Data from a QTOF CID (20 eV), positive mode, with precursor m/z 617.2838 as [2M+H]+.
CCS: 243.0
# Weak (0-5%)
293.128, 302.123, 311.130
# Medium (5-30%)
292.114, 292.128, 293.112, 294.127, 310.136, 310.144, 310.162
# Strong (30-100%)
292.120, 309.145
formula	C16H16N6O
fragments	309.145 C16H17N6O+; 292.120 C16H14N5O+
smiles	N#Cc1nccnc1N1CCN(c2ccc(C(N)=O)cc2)CC1
